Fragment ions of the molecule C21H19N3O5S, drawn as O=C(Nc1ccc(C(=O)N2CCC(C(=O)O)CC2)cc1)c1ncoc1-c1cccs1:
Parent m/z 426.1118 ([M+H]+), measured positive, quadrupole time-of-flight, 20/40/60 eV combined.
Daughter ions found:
# +++ 30-100%
122.007 [C6H4NS+] / 177.996 [C8H4NO2S+] / 297.033 [C15H9N2O3S+] / 426.113 [C21H20N3O5S+]
# ++ 5-30%
120.045 [C7H6NO+] / 121.029 [C7H5O2+] / 150.001 [C7H4NOS+] / 179.994 / 299.032
# + 0-5%
94.995 / 110.991 / 146.024 [C8H4NO2+]
Collision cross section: 210.5
